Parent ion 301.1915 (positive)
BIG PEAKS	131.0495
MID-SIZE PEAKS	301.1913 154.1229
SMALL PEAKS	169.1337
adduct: [M+H]+
formula: C18H24N2O2
smiles: c1ccc2oc(CNC3CCN(C4CCOC4)CC3)cc2c1
instrument: Bruker timsTOF Pro 2
collision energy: 20 eV
ccs: 168.5
